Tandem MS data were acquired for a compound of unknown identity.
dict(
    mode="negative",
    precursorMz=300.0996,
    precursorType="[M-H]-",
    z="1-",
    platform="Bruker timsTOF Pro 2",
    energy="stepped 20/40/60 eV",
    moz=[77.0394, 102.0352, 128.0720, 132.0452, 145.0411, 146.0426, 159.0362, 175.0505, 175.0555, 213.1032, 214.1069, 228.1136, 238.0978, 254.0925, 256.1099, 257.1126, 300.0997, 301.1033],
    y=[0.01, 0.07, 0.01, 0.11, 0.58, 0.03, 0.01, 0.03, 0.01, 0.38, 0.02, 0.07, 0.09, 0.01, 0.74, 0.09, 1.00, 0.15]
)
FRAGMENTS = 256.1099 C14H14N3O2-, 238.0978 C14H12N3O-, 228.1136 C13H14N3O-, 175.0505 C9H7N2O2-, 145.0411 C8H5N2O-
FORMULA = C15H15N3O4
GROUPS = carboxylic acid; amide; benzene ring; piperidine
SMILES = O=C(O)C1CCCCN1C(=O)c1n[nH]c(=O)c2ccccc12
NAME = (2R)-1-(4-oxo-3,4-dihydrophthalazine-1-carbonyl)piperidine-2-carboxylic acid
